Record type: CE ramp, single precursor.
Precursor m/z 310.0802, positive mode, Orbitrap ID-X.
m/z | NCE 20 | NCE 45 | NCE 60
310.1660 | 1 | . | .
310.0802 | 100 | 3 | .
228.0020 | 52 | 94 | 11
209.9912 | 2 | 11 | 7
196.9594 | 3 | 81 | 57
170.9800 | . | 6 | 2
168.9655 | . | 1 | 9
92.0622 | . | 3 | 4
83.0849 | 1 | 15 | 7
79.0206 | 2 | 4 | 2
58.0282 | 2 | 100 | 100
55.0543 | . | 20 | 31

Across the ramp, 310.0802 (C15H21BrNO+) is the base peak at the low end and 58.0282 (C2H4NO+) at the high end.
Question: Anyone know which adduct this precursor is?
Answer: [M+H]+
Question: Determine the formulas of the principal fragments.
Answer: 228.0020 C9H11BrNO+, 209.9912 C9H9BrN+, 196.9594 C8H6BrO+, 83.0849 C6H11+, 58.0282 C2H4NO+, 55.0543 C4H7+
Question: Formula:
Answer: C15H20BrNO
Question: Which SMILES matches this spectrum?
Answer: C1CCC(N(C)C(=O)c2ccc(C)c(Br)c2)CC1
